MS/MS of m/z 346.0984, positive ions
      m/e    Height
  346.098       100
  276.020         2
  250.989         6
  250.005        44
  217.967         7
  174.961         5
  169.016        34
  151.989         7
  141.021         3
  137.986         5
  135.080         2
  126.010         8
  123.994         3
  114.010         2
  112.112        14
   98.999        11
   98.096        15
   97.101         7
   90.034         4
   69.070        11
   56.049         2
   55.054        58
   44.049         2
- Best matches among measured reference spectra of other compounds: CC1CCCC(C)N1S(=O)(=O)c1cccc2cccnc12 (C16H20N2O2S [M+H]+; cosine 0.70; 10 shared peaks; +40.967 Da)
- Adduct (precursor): [M+H]+
- Assigned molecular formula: C14H20ClN3O3S
- Formula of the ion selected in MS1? C14H21ClN3O3S+
- Identify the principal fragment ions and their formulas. 250.005 C7H9ClN3O3S+; 169.016 C7H6ClN2O+; 151.989 C7H3ClNO+; 126.010 C6H5ClN+; 112.112 C7H14N+; 98.096 C6H12N+; 69.070 C5H9+; 55.054 C4H7+
- Which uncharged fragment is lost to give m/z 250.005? C7H12
- Class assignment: Benzene and substituted derivatives / Benzenesulfonamides
- Molecular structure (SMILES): CC1CCCC(C)N1NC(=O)c1ccc(Cl)c(S(N)(=O)=O)c1
- Name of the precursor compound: clopamide
- Instrument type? Orbitrap ID-X
- CE: NCE 20/45/60 merged
